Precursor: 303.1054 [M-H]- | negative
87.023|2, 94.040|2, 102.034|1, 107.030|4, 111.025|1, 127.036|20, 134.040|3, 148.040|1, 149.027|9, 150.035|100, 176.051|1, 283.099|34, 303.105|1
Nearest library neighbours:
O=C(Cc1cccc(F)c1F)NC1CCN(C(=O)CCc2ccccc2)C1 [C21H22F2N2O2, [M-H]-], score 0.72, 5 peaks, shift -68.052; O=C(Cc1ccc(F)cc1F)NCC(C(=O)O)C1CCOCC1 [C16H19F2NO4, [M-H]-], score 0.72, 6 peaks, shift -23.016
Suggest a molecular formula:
C15H14F2N4O
Structure, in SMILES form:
O=C(Cc1ccc(F)cc1F)NC1CN(c2cnccn2)C1
Instrument:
Orbitrap ID-X
Collision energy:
merged NCE 15/20/60
